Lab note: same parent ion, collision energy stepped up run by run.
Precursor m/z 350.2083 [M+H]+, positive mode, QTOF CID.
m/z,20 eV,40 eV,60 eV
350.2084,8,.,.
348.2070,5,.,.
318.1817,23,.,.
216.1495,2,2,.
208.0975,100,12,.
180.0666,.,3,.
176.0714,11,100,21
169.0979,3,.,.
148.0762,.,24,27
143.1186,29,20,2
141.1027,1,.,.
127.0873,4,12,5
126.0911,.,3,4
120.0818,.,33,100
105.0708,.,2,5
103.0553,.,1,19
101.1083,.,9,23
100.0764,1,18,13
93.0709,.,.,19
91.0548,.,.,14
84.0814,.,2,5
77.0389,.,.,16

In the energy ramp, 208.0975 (C11H14NO3+) starts as the base peak and 120.0818 (C8H10N+) ends as it.
1. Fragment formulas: 318.1817 C17H24N3O3+; 208.0975 C11H14NO3+; 176.0714 C10H10NO2+; 148.0762 C9H10NO+; 143.1186 C7H15N2O+; 127.0873 C6H11N2O+; 120.0818 C8H10N+; 103.0553 C8H7+
2. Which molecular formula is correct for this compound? C18H27N3O4
3. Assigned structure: CCCc1c(C(=O)N2CCCN(C(C)=O)CC2)[nH]c(C)c1C(=O)OC
